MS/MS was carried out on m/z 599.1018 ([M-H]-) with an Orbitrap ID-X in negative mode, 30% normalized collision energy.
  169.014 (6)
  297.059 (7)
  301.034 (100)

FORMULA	C28H24O15
DIAGNOSTIC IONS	169.014 = gallate
CLASS	Flavonoid glycosides
SMILES	O1C(C)C(O)C(OC(=O)c2cc(O)c(O)c(O)c2)C(O)C1Oc1c(-c2ccc(O)c(O)c2)oc2cc(O)cc(O)c2c1=O
NAME	3''-Galloylquercitrin
